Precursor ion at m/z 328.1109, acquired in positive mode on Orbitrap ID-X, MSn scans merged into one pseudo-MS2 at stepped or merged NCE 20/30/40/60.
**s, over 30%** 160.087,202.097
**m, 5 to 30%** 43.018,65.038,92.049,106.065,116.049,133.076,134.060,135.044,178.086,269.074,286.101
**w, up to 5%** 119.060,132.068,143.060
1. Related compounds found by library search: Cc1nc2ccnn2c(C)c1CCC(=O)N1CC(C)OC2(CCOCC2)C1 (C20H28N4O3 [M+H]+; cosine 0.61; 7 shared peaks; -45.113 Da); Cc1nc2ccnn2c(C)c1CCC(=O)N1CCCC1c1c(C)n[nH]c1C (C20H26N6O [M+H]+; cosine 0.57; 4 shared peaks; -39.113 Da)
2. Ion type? [M+H]+
3. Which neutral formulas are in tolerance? C12H18ClN7S (+1.0 ppm), C17H17N3O2S (-1.6 ppm), C8H19FN7O2PS (-1.9 ppm), C9H16ClF2N7O2 (+4.3 ppm); 29 CHNOPSFCl formulas within 5 ppm
4. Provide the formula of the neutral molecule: C17H17N3O2S
5. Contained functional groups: amide; benzene ring; thiophene
6. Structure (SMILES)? C1(c2cccs2)CC(c2ccc(NC(C)=O)cc2)=NN1C(C)=O
